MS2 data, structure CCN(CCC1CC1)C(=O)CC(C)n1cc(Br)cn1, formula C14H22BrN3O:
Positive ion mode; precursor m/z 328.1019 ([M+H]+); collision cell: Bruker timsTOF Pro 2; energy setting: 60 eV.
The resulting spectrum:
68.0389:8 69.0347:100 69.0712:15 94.0527:33 114.0925:9 114.1277:31 146.9559:11 172.9722:31
CCS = 171.1
